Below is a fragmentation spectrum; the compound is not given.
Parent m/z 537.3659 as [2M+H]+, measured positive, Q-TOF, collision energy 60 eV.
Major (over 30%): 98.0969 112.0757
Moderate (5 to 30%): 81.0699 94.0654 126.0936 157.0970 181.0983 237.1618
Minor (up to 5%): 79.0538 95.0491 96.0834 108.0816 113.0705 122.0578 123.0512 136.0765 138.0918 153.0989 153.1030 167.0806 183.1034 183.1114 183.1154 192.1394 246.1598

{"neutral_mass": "268.1787", "precursor_ion": "C28H49N4O6+", "fragments": "181.0983 C9H13N2O2+, 112.0757 C6H10NO+, 98.0969 C6H12N+, 94.0654 C6H8N+, 81.0699 C6H9+", "formula": "C14H24N2O3", "smiles": "COC(C1CC1)C(C)NC(=O)C1CCCCC(=O)N1"}
